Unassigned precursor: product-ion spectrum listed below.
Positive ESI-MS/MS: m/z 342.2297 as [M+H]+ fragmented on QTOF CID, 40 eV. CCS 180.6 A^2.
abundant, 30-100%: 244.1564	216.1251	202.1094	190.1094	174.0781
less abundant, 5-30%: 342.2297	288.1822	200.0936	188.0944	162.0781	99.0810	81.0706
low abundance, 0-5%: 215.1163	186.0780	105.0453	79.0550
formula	C19H27N5O
smiles	CCN(CC1CC1)c1nnc(-c2ccccn2)n1CC1CCCCO1
